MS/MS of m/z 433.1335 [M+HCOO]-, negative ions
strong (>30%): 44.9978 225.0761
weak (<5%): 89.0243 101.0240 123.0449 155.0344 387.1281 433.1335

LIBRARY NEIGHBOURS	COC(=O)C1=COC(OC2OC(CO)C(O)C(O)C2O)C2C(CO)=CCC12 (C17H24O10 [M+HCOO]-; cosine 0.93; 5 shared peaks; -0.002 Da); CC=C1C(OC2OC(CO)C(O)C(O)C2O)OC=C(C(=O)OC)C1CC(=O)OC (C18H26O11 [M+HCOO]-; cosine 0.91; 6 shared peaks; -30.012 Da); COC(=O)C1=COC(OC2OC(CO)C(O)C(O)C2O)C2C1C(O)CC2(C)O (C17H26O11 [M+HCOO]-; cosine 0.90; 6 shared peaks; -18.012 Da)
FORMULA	C17H24O10
FRAGMENTS	387.1281 C17H23O10-, 225.0761 C11H13O5-, 44.9978 CHO2-
NEUTRAL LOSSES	CH2O2 (formic acid from the adduct) to 387.1281
NP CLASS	Terpenoids / Monoterpenoids / Iridoids monoterpenoids
NAME	7-Ketologanin
SMILES	COC(=O)C1=COC(OC2OC(CO)C(O)C(O)C2O)C2C(C)C(=O)CC12
REPORTED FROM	Lonicera caerulea, Lonicera tatarica
INSTRUMENT	Orbitrap ID-X
COLLISION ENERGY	NCE 20
